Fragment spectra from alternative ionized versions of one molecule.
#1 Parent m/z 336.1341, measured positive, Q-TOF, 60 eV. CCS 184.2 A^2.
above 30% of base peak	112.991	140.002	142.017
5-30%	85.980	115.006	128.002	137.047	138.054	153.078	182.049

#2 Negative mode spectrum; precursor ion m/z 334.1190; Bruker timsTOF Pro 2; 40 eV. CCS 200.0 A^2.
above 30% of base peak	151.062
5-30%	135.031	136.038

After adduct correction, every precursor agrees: 335.1268 from 336.1341 as [M+H]+, 335.1263 from 334.1190 as [M-H]-.
{"formula": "C14H18ClN7O", "fragments": "from the [M-H]- precursor, 151.062 C6H7N4O-, 135.031 C5H3N4O-", "smiles": "CC(C)c1nnc(NC(=O)c2nc(N3CCCC3)ncc2Cl)[nH]1"}
